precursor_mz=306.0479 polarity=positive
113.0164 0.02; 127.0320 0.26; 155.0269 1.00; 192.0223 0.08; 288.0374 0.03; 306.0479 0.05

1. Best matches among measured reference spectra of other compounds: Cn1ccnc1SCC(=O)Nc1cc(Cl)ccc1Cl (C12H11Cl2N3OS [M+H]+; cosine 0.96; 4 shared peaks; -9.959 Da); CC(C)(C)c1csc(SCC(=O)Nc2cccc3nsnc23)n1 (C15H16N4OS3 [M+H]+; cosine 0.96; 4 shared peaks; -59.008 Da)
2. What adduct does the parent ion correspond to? [M+H]+
3. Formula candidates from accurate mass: C12H17ClNO2PS (0.0 ppm), C12H11N5OS2 (+0.4 ppm), C8H16FNO6S2 (+1.0 ppm), C14H6F3N3O2 (-1.9 ppm); 31 CHNOPSFCl formulas within 5 ppm
4. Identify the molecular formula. C12H11N5OS2
5. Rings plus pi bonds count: 10
6. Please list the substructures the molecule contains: amide; thioether; benzene ring; imidazole
7. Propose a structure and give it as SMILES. Cn1ccnc1SCC(=O)Nc1cccc2nsnc12
8. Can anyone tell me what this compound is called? N-(2,1,3-benzothiadiazol-4-yl)-2-[(1-methyl-1H-imidazol-2-yl)sulfanyl]acetamide
9. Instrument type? Orbitrap ID-X
10. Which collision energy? NCE 30
